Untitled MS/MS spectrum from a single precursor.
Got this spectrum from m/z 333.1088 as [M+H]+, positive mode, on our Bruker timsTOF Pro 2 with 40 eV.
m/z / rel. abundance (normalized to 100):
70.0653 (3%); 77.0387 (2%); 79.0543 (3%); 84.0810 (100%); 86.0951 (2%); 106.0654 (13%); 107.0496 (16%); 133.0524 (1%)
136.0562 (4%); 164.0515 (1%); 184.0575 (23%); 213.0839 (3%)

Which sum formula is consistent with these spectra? C14H18F2N2O3S. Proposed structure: Cc1ccc(NC(=O)C(F)F)cc1S(=O)(=O)N1CCCCC1.
